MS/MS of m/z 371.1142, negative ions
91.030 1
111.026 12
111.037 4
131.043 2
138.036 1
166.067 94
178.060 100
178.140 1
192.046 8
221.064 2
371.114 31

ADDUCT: [M-H]-
CANDIDATE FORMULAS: C16H16F4N4O2 (+1.4 ppm), C12H25ClN4O5S (-5.2 ppm), C17H20N6S2 (+6.4 ppm), C10H24N6O5S2 (-9.4 ppm); 117 CHNOPSFCl formulas within 10 ppm
FORMULA: C16H16F4N4O2
RDBE: 9
SMILES: CCn1ncc(NC(=O)NC2CCOc3c(F)cccc32)c1C(F)(F)F
INSTRUMENT: Bruker timsTOF Pro 2
COLLISION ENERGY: 20 eV
CCS: 184.2
